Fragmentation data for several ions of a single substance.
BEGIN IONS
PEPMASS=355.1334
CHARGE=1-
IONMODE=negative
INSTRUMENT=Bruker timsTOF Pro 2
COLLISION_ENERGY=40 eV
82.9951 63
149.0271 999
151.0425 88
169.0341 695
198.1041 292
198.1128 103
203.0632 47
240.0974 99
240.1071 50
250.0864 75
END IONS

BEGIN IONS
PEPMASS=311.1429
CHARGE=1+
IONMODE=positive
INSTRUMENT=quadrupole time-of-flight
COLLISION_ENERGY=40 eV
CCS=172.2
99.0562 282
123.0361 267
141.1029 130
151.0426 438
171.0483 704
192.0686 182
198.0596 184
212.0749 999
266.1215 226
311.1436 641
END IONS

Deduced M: 310.1352 from 355.1334 as [M+HCOO]-; 310.1356 from 311.1429 as [M+H]+.
formula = C13H16F2N6O
fragments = from the [M+HCOO]- precursor, 240.1071 C10H12F2N5-, 169.0341 C6H3F2N4-, 151.0425 C6H4FN4-, 149.0271 C6H2FN4-
smiles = CCCC1C(=O)NCCN1c1ccc2nnc(C(F)F)n2n1
